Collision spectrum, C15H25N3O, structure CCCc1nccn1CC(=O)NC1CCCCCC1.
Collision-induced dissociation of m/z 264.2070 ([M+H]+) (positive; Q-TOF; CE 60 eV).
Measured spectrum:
# dominant
81.0448, 82.0526, 96.0683, 111.0921
# intermediate
69.0450, 95.0608, 109.0763, 123.0922, 139.0746, 168.1132
# minor
108.0690, 122.0476, 123.0554, 151.0868
CCS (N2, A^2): 171.0
